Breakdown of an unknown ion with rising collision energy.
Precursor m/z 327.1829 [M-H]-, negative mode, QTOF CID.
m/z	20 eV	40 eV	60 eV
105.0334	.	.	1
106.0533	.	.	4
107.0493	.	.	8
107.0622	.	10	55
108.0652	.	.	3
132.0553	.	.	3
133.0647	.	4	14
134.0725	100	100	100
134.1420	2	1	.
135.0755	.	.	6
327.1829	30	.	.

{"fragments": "134.0725 C7H8N3-; 133.0647 C9H9O-; 107.0622 C6H7N2-", "formula": "C18H24N4O2", "smiles": "O=C(Nc1cnc(C2CC2)nc1)NC1C2CCOC2C12CCCC2"}
